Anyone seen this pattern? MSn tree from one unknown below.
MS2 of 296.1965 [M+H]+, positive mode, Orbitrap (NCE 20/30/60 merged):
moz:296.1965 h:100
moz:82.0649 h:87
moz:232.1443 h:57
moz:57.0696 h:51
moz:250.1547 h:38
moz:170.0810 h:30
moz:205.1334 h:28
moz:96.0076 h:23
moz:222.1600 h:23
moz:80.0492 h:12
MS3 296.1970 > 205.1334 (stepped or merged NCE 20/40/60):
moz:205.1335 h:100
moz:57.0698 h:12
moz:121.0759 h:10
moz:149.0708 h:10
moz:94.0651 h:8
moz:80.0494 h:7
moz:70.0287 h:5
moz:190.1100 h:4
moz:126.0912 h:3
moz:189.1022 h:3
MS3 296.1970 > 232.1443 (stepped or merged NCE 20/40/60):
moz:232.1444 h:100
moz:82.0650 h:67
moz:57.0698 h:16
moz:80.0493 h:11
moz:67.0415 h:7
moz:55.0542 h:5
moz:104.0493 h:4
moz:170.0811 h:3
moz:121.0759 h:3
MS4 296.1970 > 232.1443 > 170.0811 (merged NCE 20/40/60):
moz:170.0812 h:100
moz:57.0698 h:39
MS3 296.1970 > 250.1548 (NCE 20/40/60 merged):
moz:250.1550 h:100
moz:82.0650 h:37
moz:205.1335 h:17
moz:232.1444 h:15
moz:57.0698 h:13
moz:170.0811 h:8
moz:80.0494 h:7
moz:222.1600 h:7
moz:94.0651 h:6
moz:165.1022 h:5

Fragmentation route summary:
C15H26N3O3+ -(C3H9NO2)-> C12H17N2O+
C15H26N3O3+ -(C2H8O2)-> C13H18N3O+
C15H26N3O3+ -(C2H6O)-> C13H20N3O2+
FORMULA: C15H25N3O3
SMILES: CCOC1CN(C(=O)c2coc(C(C)(C)C)n2)CC1CN
